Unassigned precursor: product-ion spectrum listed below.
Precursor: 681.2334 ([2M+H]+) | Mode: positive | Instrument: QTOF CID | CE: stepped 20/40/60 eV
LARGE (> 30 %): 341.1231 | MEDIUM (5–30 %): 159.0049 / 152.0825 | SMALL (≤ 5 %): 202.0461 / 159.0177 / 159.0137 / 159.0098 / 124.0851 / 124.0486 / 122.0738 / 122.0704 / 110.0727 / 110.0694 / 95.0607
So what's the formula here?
C15H15F3N4O2
Identify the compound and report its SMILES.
CN(CC1OCCC1c1ncn[nH]1)C(=O)c1ccc(F)c(F)c1F
